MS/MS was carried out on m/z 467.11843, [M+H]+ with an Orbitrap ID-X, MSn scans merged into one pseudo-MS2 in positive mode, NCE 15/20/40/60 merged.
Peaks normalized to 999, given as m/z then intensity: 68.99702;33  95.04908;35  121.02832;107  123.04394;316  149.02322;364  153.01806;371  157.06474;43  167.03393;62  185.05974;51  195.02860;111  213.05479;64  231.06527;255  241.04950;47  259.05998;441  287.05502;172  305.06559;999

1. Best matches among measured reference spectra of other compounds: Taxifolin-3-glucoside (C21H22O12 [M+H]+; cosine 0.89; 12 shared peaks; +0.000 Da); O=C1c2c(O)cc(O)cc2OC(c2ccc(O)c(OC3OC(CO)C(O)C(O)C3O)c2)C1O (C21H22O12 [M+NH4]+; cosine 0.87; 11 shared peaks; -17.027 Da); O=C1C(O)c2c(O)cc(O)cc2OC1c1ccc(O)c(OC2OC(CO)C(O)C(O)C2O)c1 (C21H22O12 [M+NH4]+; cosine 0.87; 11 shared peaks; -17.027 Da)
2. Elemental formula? C21H22O12
3. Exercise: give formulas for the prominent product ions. 305.06559 C15H13O7+, 259.05998 C14H11O5+, 153.01806 C7H5O4+, 149.02322 C8H5O3+, 123.04394 C7H7O2+
4. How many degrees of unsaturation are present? 11
5. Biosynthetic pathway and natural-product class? Shikimates and Phenylpropanoids; Flavonoids; Dihydroflavonols
6. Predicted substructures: ketone; phenol; alcohol; glycoside; benzene ring
7. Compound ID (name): Taxifolin 7-glucoside
8. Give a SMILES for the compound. O=C1c2c(O)cc(OC3OC(CO)C(O)C(O)C3O)cc2OC(c2ccc(O)c(O)c2)C1O
